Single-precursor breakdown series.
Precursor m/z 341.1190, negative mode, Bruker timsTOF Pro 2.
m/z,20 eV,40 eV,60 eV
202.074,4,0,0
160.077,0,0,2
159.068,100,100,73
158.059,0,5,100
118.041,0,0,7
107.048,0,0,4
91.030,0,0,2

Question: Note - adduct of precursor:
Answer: [M-H]-
Question: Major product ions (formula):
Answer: 159.068 C8H7N4-
Question: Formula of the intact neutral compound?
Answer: C16H18N6OS
Question: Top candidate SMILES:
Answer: Cc1cnc(C(C)CNC(=O)Nc2ccc(-n3cccn3)nc2)s1
